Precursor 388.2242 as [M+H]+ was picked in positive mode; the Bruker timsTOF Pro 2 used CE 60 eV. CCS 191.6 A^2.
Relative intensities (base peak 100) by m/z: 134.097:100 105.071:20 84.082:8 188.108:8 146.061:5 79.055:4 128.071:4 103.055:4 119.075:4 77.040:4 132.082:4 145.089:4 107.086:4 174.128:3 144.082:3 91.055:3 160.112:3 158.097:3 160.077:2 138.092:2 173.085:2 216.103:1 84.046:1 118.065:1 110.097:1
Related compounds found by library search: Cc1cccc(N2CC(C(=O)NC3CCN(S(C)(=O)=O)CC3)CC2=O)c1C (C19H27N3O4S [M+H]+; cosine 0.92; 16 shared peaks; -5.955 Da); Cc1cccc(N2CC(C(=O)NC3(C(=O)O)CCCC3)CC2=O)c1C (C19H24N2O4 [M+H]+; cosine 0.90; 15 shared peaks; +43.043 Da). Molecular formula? C21H29N3O4. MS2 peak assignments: 188.108 C12H14NO+, 146.061 C9H8NO+, 134.097 C9H12N+, 128.071 C6H10NO2+, 105.071 C8H9+, 103.055 C8H7+, 84.082 C5H10N+, 79.055 C6H7+. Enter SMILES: Cc1cccc(N2CC(C(=O)N3CCC(N(C)CC(=O)O)CC3)CC2=O)c1C.
